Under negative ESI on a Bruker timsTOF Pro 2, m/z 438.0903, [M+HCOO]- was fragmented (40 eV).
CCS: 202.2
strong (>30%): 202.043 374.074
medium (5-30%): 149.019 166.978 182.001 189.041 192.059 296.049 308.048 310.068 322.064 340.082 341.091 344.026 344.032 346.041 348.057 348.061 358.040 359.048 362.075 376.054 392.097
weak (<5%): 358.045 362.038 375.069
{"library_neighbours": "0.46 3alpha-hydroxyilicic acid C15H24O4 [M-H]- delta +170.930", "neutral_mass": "393.0914", "formula": "C18H20ClN3O3S", "smiles": "COc1cc(CNc2cc(-c3cccs3)nn2CCO)cc(Cl)c1OC"}
